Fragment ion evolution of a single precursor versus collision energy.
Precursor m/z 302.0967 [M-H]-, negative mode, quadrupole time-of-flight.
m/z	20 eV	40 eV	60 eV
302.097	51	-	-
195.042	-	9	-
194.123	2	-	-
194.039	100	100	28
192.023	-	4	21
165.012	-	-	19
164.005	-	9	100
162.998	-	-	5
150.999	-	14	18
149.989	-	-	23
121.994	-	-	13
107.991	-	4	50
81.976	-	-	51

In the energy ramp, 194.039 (C8H8N3OS-) starts as the base peak and 164.005 (C7H4N2OS-) ends as it.
{"fragments": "194.039 C8H8N3OS-; 192.023 C8H6N3OS-; 165.012 C7H5N2OS-; 164.005 C7H4N2OS-; 150.999 C6H3N2OS-; 149.989 C6H2N2OS-; 121.994 C5H2N2S-", "formula": "C15H17N3O2S", "smiles": "CN(Cc1nc2ccsc2c(=O)[nH]1)C(=O)CC1C=CCC1"}
